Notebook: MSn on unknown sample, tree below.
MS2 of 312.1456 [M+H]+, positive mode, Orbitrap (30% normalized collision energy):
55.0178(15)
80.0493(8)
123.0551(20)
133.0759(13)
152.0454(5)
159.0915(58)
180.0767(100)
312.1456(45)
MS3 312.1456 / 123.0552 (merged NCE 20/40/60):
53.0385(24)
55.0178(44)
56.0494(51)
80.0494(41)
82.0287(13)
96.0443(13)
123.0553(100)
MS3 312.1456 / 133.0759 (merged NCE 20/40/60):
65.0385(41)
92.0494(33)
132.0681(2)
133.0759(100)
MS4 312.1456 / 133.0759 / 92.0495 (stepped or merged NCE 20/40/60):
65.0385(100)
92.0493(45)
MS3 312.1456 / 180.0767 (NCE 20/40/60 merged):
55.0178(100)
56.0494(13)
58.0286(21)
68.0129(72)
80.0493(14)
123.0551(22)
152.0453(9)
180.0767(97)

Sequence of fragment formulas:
C16H18N5O2+, minus C8H9N3O2 gives C8H9N2+, minus C2H3N gives C6H6N+
C16H18N5O2+, minus C8H8N2 gives C8H10N3O2+
Elemental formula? C16H17N5O2. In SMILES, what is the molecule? Cc1nc2ccccc2n1C1CN(c2cc(=O)n(C)c(=O)[nH]2)C1.
